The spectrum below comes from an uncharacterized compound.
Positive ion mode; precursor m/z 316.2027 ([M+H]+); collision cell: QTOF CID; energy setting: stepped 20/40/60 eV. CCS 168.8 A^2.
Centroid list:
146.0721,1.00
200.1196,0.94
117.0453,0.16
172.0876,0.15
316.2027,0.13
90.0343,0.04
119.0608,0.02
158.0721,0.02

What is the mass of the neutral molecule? 315.1947. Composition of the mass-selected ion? C18H26N3O2+. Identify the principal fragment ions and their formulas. 200.1196 C12H14N3+; 172.0876 C10H10N3+; 146.0721 C8H8N3+; 117.0453 C7H5N2+; 90.0343 C6H4N+. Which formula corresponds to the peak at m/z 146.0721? C8H8N3+. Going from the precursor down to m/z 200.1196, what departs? C6H12O2. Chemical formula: C18H25N3O2. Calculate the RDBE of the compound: 8. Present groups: aniline nitrogen; nitrile; pyridine; piperidine. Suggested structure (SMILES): Cc1ccc(N2CCC(OCC3CCCCO3)CC2)nc1C#N. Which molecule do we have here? 3-methyl-6-{4-[(oxan-2-yl)methoxy]piperidin-1-yl}pyridine-2-carbonitrile.
